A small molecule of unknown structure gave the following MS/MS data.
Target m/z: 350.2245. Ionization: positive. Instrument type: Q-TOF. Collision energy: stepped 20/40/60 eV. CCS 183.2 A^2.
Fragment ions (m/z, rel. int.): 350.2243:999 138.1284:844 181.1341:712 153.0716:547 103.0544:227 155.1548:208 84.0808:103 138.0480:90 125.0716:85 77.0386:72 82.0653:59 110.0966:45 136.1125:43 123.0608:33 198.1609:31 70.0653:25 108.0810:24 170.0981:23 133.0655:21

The [M+H]+ assignment implies a neutral mass of 350.2245 - 1.0073 = 349.2172 Da.
Note: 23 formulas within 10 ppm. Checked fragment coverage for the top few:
C19H28FN3O2 +1.9 ppm, 100%
C22H27N3O +5.2 ppm, 78%
C12H25F2N9O +6.3 ppm, 92%
Assigned: C19H28FN3O2; ppm error +1.9; rings + double bonds 7.
Main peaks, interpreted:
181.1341 C10H17N2O+, loss of C9H12FNO
155.1548 C9H19N2+, loss of C10H10FNO2
153.0716 C9H10FO+, loss of C10H19N3O
138.1284 C9H16N+, loss of C10H13FN2O2
110.0966 C7H12N+, loss of C12H17FN2O2
103.0544 C8H7+, loss of C11H22FN3O2
84.0808 C5H10N+, loss of C14H19FN2O2; tetrahydropyridinium (piperidine type)
82.0653 C5H8N+, loss of C14H21FN2O2
77.0386 C6H5+, loss of C13H24FN3O2; phenyl
Best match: 3-[1-(2-fluoro-6-methoxyphenyl)ethyl]-1-[1-(2-methylprop-2-en-1-yl)piperidin-4-yl]urea (C19H28FN3O2), SMILES C=C(C)CN1CCC(NC(=O)NC(C)c2c(F)cccc2OC)CC1
Other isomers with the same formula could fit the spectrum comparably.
